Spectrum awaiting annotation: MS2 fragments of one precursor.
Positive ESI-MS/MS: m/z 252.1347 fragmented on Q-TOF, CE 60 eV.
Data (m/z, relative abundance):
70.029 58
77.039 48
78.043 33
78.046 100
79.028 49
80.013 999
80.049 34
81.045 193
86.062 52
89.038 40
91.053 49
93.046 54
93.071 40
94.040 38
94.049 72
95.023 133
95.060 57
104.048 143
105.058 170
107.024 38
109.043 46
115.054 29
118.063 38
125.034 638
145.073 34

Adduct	[M+H]+
Formula	C12H17N3O3
Groups	carboxylic acid, amide, pyrazole
Name	1-{[(cyclopropylmethyl)(ethyl)carbamoyl]methyl}-1H-pyrazole-4-carboxylic acid
Smiles	CCN(CC1CC1)C(=O)Cn1cc(C(=O)O)cn1
